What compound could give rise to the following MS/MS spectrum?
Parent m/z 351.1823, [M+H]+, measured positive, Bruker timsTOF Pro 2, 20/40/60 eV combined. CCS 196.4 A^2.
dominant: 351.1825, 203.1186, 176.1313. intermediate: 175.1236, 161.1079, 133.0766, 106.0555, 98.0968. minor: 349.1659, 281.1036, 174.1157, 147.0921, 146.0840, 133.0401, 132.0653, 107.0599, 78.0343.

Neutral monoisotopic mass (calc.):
350.1743
Main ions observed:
176.1313 C11H16N2+; 175.1236 C11H15N2+; 161.1079 C10H13N2+; 133.0766 C8H9N2+; 98.0968 C6H12N+
Best-fit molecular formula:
C20H22N4O2
Structural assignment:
COc1ccccc1-c1noc(-c2ccc(N3CCC(C)CC3)nc2)n1
